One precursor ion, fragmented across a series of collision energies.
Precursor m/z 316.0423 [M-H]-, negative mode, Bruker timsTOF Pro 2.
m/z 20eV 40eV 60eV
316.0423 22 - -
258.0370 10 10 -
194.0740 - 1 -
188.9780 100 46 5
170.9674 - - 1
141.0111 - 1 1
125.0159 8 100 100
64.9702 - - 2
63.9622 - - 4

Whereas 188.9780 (C7H6ClO2S-) is the most intense fragment under gentle conditions, 125.0159 (C7H6Cl-) prevails under harsh ones.
Peak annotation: 258.0370 C11H13ClNO2S-; 188.9780 C7H6ClO2S-; 125.0159 C7H6Cl-. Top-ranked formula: C13H16ClNO4S. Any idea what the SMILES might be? Cc1cc(Cl)ccc1S(=O)(=O)N(CC(=O)O)CC1CC1.
